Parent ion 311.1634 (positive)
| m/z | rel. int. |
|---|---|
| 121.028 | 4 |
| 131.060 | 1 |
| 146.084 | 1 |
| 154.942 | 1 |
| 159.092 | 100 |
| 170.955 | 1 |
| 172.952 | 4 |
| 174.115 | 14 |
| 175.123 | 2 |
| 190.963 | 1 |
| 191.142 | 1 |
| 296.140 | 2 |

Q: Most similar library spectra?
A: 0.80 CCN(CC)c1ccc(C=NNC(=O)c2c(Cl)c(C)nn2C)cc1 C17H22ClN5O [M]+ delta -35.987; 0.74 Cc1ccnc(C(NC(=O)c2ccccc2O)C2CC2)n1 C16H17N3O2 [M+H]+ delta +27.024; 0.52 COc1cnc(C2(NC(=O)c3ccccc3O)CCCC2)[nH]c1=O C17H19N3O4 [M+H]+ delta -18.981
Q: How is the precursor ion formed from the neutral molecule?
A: [M]+
Q: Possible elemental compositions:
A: C12H27Cl2N5 (-1.3 ppm), C18H21N3O2 (+1.8 ppm), C10H25N5O4S (+3.9 ppm); 14 CHNOPSFCl formulas within 5 ppm
Q: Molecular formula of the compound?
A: C18H21N3O2
Q: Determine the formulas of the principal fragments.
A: 174.115 C11H14N2+, 159.092 C10H11N2+, 121.028 C7H5O2+
Q: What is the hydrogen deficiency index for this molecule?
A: 10
Q: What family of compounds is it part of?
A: Benzene and substituted derivatives / Benzoic acids and derivatives
Q: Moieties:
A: amide; phenol; aniline nitrogen; benzene ring
Q: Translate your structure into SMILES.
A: CCN(CC)c1ccc(C=NNC(=O)c2ccc(O)cc2)cc1
Q: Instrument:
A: Orbitrap ID-X
Q: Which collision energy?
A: 30% (normalized)
